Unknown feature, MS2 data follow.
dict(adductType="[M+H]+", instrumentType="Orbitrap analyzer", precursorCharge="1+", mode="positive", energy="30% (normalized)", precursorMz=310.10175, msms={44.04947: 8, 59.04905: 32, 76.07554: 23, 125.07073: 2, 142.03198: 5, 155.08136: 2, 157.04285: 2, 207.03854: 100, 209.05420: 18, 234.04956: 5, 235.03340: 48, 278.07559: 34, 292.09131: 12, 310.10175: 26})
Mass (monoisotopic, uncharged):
309.0947
Ion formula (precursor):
C14H17FN3O2S+
Base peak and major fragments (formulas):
292.09131 C14H15FN3OS+, 278.07559 C13H13FN3OS+, 235.03340 C11H8FN2OS+, 209.05420 C10H10FN2S+, 207.03854 C10H8FN2S+, 76.07554 C3H10NO+, 59.04905 C3H7O+, 44.04947 C2H6N+
What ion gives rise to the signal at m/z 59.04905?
C3H7O+
Which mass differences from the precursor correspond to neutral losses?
H2O (water) to 292.09131; CH4O (methanol) to 278.07559
Elemental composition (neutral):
C14H16FN3O2S
What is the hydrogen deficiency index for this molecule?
8
Detected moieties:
amide; methoxy; aniline nitrogen; benzene ring; thiazole; aryl fluoride
Suggested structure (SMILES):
COCCNC(=O)Cc1csc(Nc2ccc(F)cc2)n1
